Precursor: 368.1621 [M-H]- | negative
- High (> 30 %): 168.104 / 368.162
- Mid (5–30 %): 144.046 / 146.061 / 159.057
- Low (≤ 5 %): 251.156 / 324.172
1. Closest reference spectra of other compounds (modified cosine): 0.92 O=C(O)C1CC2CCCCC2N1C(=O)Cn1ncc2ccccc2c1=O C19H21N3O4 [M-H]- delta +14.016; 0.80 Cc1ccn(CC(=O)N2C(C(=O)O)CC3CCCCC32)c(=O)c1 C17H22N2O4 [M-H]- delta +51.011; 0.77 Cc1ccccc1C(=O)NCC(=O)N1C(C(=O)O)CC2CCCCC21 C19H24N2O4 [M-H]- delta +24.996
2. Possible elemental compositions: C15H26F3N3O2S (-1.1 ppm), C20H23N3O4 (+1.4 ppm), C17H27ClF3NO2 (+3.1 ppm), C14H24N7O3P (+4.2 ppm), C10H21F6N7O (-4.9 ppm); 68 CHNOPSFCl formulas within 10 ppm
3. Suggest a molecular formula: C20H23N3O4
4. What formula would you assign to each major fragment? 324.172 C19H22N3O2-; 168.104 C9H14NO2-; 159.057 C9H7N2O-; 144.046 C9H6NO-
5. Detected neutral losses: CO2 (carbon dioxide) to 324.172
6. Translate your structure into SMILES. Cc1nn(CC(=O)N2C(C(=O)O)CC3CCCCC32)c(=O)c2ccccc12
7. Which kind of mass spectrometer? Bruker timsTOF Pro 2
8. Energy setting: 20/40/60 eV combined
9. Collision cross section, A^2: 197.8
